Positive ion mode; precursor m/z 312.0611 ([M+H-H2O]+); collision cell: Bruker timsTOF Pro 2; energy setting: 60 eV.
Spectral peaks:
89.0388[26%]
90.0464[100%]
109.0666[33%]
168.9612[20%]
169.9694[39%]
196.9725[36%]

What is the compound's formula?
C14H20BrNO3
Which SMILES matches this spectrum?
COCCC(C)(O)CNC(=O)c1ccc(Br)c(C)c1
Compound:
4-bromo-N-(2-hydroxy-4-methoxy-2-methylbutyl)-3-methylbenzamide
